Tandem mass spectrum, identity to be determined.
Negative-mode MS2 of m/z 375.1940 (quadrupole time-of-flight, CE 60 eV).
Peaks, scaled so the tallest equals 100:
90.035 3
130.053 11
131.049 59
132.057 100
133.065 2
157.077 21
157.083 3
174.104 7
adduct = [M-H]-
formula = C21H24N6O
smiles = Cc1nc2c(cnn2C(C)C)cc1C(=O)NCCCc1nc2ccccc2[nH]1
